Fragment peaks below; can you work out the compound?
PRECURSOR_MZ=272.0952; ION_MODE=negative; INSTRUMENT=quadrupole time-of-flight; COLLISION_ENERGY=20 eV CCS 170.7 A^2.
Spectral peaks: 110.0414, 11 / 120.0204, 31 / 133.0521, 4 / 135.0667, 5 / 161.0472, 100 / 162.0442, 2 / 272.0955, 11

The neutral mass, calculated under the [M-H]- assumption, is 272.0952 + 1.0073 = 273.1025 Da.
Elemental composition C13H12FN5O (-0.4 ppm, RDBE 10), picked from 24 formulas within 10 ppm.
Candidate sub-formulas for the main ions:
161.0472 C7H5N4O-, loss of C6H6FN
135.0667 C6H7N4-, loss of C7H4FNO
133.0521 C6H5N4-, loss of C7H6FNO
110.0414 C6H5FN-, loss of C7H6N4O
Match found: C13H12FN5O / Cc1nn(CC(=O)Nc2cccc(F)c2)c(N)c1C#N
